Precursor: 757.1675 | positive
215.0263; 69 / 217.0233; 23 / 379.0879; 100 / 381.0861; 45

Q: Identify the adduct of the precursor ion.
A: [2M+H]+
Q: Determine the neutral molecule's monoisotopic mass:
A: 378.0805
Q: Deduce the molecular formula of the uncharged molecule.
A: C18H19ClN2O3S
Q: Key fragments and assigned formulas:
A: 379.0879 C18H20ClN2O3S+
Q: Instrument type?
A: Bruker timsTOF Pro 2
Q: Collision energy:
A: 20/40/60 eV combined
Q: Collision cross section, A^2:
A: 251.2
